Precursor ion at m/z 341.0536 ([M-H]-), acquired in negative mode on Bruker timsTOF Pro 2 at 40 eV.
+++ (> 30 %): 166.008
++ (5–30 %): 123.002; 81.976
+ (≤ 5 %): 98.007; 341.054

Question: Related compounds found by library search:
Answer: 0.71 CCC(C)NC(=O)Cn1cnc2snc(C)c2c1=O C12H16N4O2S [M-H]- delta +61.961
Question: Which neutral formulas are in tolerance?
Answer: C16H14N4OS2 (-0.1 ppm), C9H12F2N4O8 (-4.2 ppm), C24H7FN2 (+4.5 ppm), C7H15Cl2F3N6O2 (+6.8 ppm); 118 CHNOPSFCl formulas within 10 ppm
Question: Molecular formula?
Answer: C16H14N4OS2
Question: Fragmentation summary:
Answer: 166.008 C6H4N3OS-; 123.002 C5H3N2S-; 81.976 C3NS-
Question: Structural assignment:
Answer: Cc1nscc1C(=O)Nc1nnc(C2(c3ccccc3)CC2)s1
